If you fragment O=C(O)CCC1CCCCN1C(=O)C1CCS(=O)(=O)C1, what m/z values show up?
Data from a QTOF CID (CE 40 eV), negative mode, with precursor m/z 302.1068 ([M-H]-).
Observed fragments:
63.963 <30>, 64.971 <5>, 110.098 <3>, 138.092 <3>, 156.104 <100>, 192.139 <14>, 194.156 <18>, 236.130 <29>, 238.145 <5>
